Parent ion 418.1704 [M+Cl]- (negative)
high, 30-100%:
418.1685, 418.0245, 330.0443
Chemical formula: C22H26FN3O2
Identify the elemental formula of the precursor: C22H26ClFN3O2-
Can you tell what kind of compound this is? Pyridines and derivatives / Phenylpyridines
Enter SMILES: Cc1c(F)cc(C(=O)NC2CC2)cc1-c1ccc(C(=O)NCC(C)(C)C)cn1
What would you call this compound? Losmapimod
Instrument: Orbitrap ID-X
Which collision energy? 15% (normalized)
